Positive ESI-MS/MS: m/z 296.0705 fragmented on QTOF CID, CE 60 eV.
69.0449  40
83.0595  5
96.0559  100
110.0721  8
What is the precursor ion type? [M+H]+
Give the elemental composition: C12H13N3O4S
DBE: 8
Moieties: carboxylic acid; sulfonamide; benzene ring; pyrazole
Structure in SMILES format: CCn1cc(NS(=O)(=O)c2ccc(C(=O)O)cc2)cn1
Identity: 4-[(1-ethyl-1H-pyrazol-4-yl)sulfamoyl]benzoic acid
